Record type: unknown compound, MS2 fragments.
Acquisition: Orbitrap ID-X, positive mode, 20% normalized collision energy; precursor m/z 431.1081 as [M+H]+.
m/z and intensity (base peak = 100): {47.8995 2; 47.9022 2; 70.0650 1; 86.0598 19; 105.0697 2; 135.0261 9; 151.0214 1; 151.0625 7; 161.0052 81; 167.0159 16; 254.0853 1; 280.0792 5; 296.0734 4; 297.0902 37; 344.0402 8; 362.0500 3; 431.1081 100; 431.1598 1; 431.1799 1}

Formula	C21H22N2O4S2
Groups	amide, sulfonamide, benzene ring, morpholine, thiophene
Name	N-{2-[4-(morpholin-4-ylsulfonyl)phenyl]ethyl}-1-benzothiophene-2-carboxamide
Smiles	O=C(NCCc1ccc(S(=O)(=O)N2CCOCC2)cc1)c1cc2ccccc2s1
